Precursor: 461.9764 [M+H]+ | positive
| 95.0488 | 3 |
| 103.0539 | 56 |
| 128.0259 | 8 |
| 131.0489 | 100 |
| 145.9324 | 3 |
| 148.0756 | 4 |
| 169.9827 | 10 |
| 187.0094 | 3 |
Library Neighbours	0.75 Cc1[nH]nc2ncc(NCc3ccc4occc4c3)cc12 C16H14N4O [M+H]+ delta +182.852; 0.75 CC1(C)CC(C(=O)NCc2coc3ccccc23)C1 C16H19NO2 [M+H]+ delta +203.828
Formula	C18H15Cl4N3OS
Rdbe	11
Class	Cinnamic acid amides
Smiles	O=C(C=Cc1ccccc1)NC(NC(=S)Nc1ccc(Cl)cc1)C(Cl)(Cl)Cl
Instrument	Orbitrap ID-X
Collision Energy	60% (normalized)
